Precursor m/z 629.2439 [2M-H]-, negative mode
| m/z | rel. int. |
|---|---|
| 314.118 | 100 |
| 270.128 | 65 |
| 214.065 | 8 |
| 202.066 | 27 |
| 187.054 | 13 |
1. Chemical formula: C13H21N3O4S
2. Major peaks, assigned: 314.118 C13H20N3O4S-, 270.128 C12H20N3O2S-, 202.066 C7H12N3O2S-
3. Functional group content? carboxylic acid, sulfonamide, piperidine, imidazole
4. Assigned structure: CC(C)Cn1cnc(S(=O)(=O)N2CCC(C(=O)O)CC2)c1
5. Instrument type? Bruker timsTOF Pro 2
6. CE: 60 eV
7. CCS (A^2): 235.2
